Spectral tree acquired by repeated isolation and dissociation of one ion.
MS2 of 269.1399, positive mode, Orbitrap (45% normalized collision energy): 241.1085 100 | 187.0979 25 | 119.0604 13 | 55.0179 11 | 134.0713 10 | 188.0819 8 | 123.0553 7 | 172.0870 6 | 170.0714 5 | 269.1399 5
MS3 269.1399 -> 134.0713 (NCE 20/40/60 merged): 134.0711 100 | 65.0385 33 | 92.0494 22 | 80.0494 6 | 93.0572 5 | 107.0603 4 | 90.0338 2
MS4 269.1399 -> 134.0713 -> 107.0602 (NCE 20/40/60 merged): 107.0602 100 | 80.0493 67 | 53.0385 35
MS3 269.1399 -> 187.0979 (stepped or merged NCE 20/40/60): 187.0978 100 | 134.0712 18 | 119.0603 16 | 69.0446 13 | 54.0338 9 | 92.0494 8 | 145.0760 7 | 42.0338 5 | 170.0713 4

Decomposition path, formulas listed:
C15H17N4O+ -(C5H6O)-> C10H11N4+
ADDUCT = [M+H]+
FORMULA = C15H16N4O
SMILES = c1cccc2ncn(CCc3noc(C4CCC4)n3)c12
